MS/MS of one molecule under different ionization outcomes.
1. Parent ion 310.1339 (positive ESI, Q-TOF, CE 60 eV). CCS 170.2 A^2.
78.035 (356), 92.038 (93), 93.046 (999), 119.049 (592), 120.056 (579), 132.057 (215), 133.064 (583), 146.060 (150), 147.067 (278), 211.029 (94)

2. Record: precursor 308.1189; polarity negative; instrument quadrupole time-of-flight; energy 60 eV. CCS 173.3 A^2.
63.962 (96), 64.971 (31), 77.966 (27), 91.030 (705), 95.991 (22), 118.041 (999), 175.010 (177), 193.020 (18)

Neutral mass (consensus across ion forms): 309.1266 from 310.1339 as [M+H]+; 309.1262 from 308.1189 as [M-H]-
1. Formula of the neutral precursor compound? C13H19N5O2S
2. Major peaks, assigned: from the [M-H]- precursor, 118.041 C6H4N3-, 64.971 HO2S-, 63.962 O2S-
3. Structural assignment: c1ccn2c(CNS(=O)(=O)N(C)C(C)C3CC3)nnc2c1
